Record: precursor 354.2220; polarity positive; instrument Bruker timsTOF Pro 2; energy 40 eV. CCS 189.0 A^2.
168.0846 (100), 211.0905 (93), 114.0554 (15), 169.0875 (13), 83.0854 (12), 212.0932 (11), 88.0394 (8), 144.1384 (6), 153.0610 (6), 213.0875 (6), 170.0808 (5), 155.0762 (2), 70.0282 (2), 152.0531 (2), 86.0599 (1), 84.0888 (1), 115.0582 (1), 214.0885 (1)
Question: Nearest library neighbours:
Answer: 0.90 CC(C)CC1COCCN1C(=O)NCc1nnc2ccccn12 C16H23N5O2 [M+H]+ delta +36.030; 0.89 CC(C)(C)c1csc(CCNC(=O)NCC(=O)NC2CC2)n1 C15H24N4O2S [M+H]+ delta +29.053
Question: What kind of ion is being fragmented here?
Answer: [M+H]+
Question: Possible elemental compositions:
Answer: C18H31N3O2S (+2.9 ppm), C17H33ClFNO3 (+4.0 ppm), C15H27N7O3 (-8.0 ppm); 29 CHNOPSFCl formulas within 10 ppm
Question: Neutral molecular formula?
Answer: C18H31N3O2S
Question: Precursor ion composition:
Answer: C18H32N3O2S+
Question: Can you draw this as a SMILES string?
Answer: CC(C)CC1COCCN1C(=O)NCCc1nc(C(C)(C)C)cs1
